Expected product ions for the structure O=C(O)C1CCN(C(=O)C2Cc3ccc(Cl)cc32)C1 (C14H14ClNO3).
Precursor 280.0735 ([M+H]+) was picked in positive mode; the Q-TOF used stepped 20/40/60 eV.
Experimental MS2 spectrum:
103.055 <0.14>; 104.063 <0.09>; 137.016 <0.16>; 139.032 <0.54>; 178.043 <0.17>; 194.038 <0.21>; 232.054 <0.16>; 234.068 <0.15>; 245.106 <0.10>; 252.079 <1.00>; 262.064 <0.36>; 280.074 <0.17>
